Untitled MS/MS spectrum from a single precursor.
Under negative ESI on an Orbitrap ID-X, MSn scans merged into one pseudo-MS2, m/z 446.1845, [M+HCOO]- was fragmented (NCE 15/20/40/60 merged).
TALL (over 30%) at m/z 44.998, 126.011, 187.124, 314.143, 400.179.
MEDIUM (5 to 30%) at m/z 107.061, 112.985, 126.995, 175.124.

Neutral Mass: 401.1870
Precursor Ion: C23H29ClN3O4-
Fragments: 400.179 C22H27ClN3O2-; 314.143 C18H21ClN3-; 187.124 C12H15N2-; 175.124 C11H15N2-; 126.995 C6H4ClO-; 107.061 C6H7N2-
Neutral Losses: CH2O2 (formic acid from the adduct) to 400.179
Formula: C22H28ClN3O2
Rdbe: 10
Groups: amide; benzene ring; pyridine; piperidine; aryl chloride
Smiles: Cc1cc(N2CCC(CNC(=O)C(C)(C)Oc3ccc(Cl)cc3)CC2)ccn1
